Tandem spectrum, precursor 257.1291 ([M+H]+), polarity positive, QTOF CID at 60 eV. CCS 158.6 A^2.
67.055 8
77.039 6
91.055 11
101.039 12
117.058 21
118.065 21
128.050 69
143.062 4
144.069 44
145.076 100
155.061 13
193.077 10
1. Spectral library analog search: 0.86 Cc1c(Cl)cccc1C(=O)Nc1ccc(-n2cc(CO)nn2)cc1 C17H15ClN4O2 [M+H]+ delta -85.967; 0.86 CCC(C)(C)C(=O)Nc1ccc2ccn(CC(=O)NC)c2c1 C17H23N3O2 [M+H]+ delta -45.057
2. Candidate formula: C15H16N2O2
3. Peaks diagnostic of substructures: 77.039 = phenyl
4. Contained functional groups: amide, benzene ring, pyridine
5. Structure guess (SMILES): O=C(Nc1cccc2cccnc12)C1CCOCC1
6. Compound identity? N-(quinolin-8-yl)oxane-4-carboxamide
